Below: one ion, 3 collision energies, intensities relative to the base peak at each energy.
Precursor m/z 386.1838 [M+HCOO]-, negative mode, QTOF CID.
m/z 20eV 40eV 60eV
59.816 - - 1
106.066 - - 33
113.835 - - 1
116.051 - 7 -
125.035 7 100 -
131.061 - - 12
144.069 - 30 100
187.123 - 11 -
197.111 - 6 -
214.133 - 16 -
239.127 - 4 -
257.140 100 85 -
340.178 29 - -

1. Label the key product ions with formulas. 340.178 C18H22N5O2-, 257.140 C14H17N4O-, 214.133 C13H16N3-, 187.123 C12H15N2-, 125.035 C5H5N2O2-
2. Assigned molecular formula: C18H23N5O2
3. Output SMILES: CCCc1c(NC(=O)NC2CNC(=O)C2)cnn1-c1ccc(C)cc1
